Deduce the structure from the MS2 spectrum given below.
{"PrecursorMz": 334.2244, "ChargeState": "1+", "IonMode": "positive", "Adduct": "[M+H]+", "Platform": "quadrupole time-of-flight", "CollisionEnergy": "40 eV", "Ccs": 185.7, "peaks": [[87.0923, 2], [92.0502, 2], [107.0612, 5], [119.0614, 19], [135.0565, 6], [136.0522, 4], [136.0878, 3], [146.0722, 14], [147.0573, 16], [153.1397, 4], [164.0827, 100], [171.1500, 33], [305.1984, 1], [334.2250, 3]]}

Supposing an [M+H]+ ion, M works out to 334.2244 - 1.0073 = 333.2171 Da.
Formula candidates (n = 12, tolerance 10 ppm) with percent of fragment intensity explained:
C14H28FN5O3 -1.5 ppm, 28%
C17H27N5O2 +1.9 ppm, 92%
C15H26F3N5 +9.3 ppm, 56%
The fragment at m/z 171.1500 argues against C15H26F3N5, since only C17H27N5O2 gives a fit, namely C9H19N2O+.
Formula C17H27N5O2 matches the most product ion signal (+1.9 ppm, 7 rings plus double bonds).
Which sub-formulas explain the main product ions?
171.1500 C9H19N2O+, loss of C8H9N3O
164.0827 C8H10N3O+, loss of C9H18N2O
147.0573 C8H7N2O+, loss of C9H21N3O
146.0722 C8H8N3+, loss of C9H20N2O2
119.0614 C7H7N2+, loss of C10H21N3O2
Possible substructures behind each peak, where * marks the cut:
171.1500 *N1CCN(C2CCCC2O)CC1
164.0827 *C(=O)c1cn[nH]c1C1CCNC1
Hence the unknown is O=C(c1cn[nH]c1C1CCNC1)N1CCN(C2CCCC2O)CC1, corresponding to C17H27N5O2.
